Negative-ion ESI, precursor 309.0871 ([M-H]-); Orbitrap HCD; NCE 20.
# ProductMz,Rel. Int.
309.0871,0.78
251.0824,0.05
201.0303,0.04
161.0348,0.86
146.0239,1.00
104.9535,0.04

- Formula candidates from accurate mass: C15H16F2N2OS (-2.5 ppm), C8H13F3N8S (+2.5 ppm), C17H14N2O4 (-3.2 ppm), C10H19F4O4P (-4.3 ppm); 31 CHNOPSFCl formulas within 5 ppm
- Neutral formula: C17H14N2O4
- Assigned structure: c1cccc2c1C(=O)N(NC(=O)COc1ccccc1C)C2=O
